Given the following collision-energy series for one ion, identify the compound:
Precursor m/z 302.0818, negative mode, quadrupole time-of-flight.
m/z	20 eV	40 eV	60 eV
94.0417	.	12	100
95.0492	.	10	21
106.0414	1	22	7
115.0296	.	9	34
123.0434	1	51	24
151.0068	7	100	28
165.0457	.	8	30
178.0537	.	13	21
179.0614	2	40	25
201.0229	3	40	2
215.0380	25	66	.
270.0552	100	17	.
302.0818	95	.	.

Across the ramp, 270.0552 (C13H9ClN5-) is the base peak at the low end and 94.0417 (C4H4N3-) at the high end.
1. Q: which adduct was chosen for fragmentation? [M-H]-
2. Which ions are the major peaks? 270.0552 C13H9ClN5-, 215.0380 C12H8ClN2-, 201.0229 C11H6ClN2-, 179.0614 C12H7N2-, 165.0457 C11H5N2-, 151.0068 C7H4ClN2-, 115.0296 C7H3N2-, 106.0414 C5H4N3-
3. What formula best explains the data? C14H14ClN5O
4. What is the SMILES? COC1CN(c2cc(Cl)ccc2C#N)CC1c1c[nH]nn1
